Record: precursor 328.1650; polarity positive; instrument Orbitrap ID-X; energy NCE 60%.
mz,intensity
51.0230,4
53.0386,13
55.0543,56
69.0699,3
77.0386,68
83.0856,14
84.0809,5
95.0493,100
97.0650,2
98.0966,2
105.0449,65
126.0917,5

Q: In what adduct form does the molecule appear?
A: [M+H]+
Q: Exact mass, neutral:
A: 327.1583
Q: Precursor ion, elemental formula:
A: C18H22N3O3+
Q: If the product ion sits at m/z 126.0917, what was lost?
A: C11H10N2O2
Q: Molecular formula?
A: C18H21N3O3
Q: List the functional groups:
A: amide; methoxy; benzene ring; piperidine
Q: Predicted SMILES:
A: COc1cc(=O)n(-c2ccccc2)nc1C(=O)N1CCC(C)CC1
